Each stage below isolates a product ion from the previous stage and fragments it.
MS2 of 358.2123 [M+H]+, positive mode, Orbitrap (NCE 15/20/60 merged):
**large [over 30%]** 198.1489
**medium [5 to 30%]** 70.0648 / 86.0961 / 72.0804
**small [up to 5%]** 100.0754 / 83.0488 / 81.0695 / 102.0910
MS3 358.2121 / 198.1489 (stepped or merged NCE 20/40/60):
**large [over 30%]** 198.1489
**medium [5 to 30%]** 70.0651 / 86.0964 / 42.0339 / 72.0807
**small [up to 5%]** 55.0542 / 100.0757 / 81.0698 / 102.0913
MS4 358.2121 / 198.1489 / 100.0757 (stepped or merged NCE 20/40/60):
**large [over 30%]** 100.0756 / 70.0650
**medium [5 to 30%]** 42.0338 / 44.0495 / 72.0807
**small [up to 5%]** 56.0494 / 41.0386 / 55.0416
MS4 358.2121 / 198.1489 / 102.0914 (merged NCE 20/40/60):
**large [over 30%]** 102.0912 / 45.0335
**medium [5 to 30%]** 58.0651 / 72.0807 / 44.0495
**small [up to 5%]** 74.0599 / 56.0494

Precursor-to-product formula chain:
C20H28N3O3+, minus C9H8N2O gives C11H20NO2+, minus C6H10O gives C5H10NO+
C20H28N3O3+, minus C9H8N2O gives C11H20NO2+, minus C6H8O gives C5H12NO+
From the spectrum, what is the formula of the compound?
C20H27N3O3
Structure, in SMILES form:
n1oc(C(C)N2CCOCC3(CCOCC3)C2)nc1-c1ccccc1C
